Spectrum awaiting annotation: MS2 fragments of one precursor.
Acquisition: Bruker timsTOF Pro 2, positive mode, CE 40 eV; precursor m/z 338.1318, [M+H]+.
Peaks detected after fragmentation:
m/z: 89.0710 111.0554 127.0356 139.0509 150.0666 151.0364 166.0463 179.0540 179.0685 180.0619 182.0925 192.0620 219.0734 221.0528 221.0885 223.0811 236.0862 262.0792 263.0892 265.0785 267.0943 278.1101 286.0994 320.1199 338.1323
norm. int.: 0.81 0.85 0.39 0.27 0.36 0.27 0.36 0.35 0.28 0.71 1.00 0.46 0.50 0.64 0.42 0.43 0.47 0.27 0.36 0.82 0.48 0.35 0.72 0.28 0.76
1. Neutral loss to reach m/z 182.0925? C8H6F2O
2. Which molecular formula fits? C16H17F2N3O3
3. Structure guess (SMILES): COCc1nc(O)cc(N2CCOC(c3ccc(F)c(F)c3)C2)n1
